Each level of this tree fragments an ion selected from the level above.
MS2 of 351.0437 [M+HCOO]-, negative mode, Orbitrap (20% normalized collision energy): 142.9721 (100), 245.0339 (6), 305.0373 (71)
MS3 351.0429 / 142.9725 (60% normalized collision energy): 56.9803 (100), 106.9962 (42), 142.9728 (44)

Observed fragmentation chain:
C13H12ClN6O2S-, minus C7H8N6O2 gives C6H4ClS-
1. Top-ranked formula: C12H11ClN6S
2. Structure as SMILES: Clc1ccc(SCCNc2ccc3nnnn3n2)cc1
